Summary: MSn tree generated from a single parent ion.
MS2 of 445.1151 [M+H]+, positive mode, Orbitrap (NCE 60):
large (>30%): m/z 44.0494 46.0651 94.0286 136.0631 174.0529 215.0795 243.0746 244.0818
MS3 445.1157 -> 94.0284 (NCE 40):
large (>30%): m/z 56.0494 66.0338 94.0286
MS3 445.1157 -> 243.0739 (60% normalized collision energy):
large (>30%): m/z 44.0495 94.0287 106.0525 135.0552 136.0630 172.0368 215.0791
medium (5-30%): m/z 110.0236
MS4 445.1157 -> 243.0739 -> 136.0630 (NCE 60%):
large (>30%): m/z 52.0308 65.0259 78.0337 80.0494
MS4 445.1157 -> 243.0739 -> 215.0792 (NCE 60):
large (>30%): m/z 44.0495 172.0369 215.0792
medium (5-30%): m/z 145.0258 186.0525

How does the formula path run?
C18H20F3N4O4S+ -(C13H16F3N3O3S)-> C5H4NO+
C18H20F3N4O4S+ -(C7H10N2O3S)-> C11H10F3N2O+ -(C4H2F3)-> C7H8N2O+
C18H20F3N4O4S+ -(C7H10N2O3S)-> C11H10F3N2O+ -(CO)-> C10H10F3N2+
Formula	C18H19F3N4O4S
Smiles	CN(C)S(=O)(=O)c1c[nH]c(C(=O)N2CCNC(=O)C2c2ccc(C(F)(F)F)cc2)c1
